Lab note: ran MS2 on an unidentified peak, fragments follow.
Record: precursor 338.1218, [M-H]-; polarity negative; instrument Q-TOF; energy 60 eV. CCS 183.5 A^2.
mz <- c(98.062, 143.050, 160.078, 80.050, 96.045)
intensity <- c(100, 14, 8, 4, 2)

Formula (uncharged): C17H19F2NO4
What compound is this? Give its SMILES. O=C(O)C1(C(=O)NC2CCCc3cc(OC(F)F)ccc32)CCC1
